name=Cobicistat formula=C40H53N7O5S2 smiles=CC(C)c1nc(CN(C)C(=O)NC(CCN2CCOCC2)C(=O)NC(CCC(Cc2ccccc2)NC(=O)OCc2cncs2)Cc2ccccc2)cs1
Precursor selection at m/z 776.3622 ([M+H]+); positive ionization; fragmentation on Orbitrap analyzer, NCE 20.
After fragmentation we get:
98.006	12 C4H4NS+
100.076	18 C5H10NO+
171.095	31 C8H15N2S+
367.181	9
606.277	100
